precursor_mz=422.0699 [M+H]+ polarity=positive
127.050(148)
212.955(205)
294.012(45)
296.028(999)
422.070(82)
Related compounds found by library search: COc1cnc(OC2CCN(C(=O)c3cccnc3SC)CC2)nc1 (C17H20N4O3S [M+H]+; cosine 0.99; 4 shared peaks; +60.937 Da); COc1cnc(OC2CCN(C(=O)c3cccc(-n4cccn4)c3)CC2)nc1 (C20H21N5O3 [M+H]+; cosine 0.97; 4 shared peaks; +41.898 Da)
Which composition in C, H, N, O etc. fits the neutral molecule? C18H20BrN3O4
Q: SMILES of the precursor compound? COc1cnc(OC2CCN(C(=O)c3cc(OC)ccc3Br)CC2)nc1
MS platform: Orbitrap ID-X
Collision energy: NCE 15%
